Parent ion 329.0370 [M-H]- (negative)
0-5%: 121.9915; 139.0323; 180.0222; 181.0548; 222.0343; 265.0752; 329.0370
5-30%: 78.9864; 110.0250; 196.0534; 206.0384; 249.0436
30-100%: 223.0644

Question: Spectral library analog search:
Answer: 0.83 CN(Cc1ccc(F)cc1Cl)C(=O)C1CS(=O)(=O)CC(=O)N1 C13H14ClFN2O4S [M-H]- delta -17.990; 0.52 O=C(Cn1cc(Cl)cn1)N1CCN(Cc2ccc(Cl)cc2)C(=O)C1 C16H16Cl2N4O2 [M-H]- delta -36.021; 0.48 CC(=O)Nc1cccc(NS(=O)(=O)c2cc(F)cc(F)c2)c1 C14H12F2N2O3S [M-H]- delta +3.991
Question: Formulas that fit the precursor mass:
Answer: C7H14ClF3N2O7 (+0.3 ppm), C13H15ClN2O4S (+0.5 ppm), C8H12F2N4O6S (-0.9 ppm), C11H8F6N2O3 (+1.1 ppm), C9H13F6O4P (-3.9 ppm); 106 CHNOPSFCl formulas within 10 ppm
Question: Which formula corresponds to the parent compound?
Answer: C13H15ClN2O4S
Question: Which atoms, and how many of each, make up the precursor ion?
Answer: C13H14ClN2O4S-
Question: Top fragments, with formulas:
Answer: 223.0644 C11H12ClN2O-; 206.0384 C11H9ClNO-; 196.0534 C10H11ClNO-; 110.0250 C5H4NO2-; 78.9864 CH3O2S-
Question: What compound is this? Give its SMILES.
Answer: CN(Cc1ccc(Cl)cc1)C(=O)C1CS(=O)(=O)CC(=O)N1
Question: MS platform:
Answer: Bruker timsTOF Pro 2
Question: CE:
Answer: 20 eV
Question: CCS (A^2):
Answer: 247.0
